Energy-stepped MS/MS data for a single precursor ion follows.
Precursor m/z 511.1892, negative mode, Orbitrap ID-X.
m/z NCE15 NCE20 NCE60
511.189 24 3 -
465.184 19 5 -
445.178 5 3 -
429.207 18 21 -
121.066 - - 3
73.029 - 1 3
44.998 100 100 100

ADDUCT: [M+HCOO]-
FRAGMENTS: 465.184 C25H31ClFO5-; 429.207 C25H30FO5-; 44.998 CHO2-
FORMULA: C25H32ClFO5
NAME: Clobetasol propionate
SMILES: CCC(=O)OC1(C(=O)CCl)C(C)CC2C3CCC4=CC(=O)C=CC4(C)C3(F)C(O)CC21C
